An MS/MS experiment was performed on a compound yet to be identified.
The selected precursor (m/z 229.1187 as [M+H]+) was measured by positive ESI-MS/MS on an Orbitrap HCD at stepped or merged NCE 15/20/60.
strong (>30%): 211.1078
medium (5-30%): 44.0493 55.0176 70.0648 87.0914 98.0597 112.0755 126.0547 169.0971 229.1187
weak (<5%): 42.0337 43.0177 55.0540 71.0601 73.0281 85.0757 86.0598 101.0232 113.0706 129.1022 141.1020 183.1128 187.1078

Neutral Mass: 228.1110
Fragments: 211.1078 C10H15N2O3+, 169.0971 C8H13N2O2+, 112.0755 C6H10NO+, 87.0914 C4H11N2+, 70.0648 C4H8N+
Neutral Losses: H2O (water) to 211.1078; C2H4O2 (acetic acid) to 169.0971
Formula: C10H16N2O4
Rdbe: 4
Groups: carboxylic acid, amide, piperazine
Smiles: CC(=O)N1CCN(C(=O)CCC(=O)O)CC1
